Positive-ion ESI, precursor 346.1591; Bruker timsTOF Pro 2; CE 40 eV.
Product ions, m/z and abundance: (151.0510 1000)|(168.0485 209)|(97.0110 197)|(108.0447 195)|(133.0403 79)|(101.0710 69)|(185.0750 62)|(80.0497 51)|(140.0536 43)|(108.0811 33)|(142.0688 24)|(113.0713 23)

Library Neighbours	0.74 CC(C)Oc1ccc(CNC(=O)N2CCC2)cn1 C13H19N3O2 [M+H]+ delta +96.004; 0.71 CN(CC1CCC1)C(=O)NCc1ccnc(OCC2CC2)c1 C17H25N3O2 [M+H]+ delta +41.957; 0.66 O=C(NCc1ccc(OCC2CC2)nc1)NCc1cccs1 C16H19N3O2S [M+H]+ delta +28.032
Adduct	[M+H]+
Neutral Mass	345.1511
Formula	C18H23N3O2S
Smiles	CCN(Cc1cccs1)C(=O)NCc1ccc(OCC2CC2)nc1
